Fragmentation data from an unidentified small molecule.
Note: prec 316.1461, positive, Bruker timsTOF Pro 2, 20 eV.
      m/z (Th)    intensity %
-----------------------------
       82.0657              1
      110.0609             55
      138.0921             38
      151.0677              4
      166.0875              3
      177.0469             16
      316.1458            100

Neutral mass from [M+H]+: 316.1461 - 1.0073 = 315.1388 Da.
Elemental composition C17H18FN3O2 (+1.6 ppm, RDBE 10), picked from 34 formulas within 10 ppm.
So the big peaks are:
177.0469 C9H6FN2O+, loss of C8H13NO
151.0677 C8H8FN2+, loss of C9H11NO2
All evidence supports C17H18FN3O2 with the connectivity CCc1noc(CC)c1Cc1nc(-c2ccc(C)c(F)c2)no1.
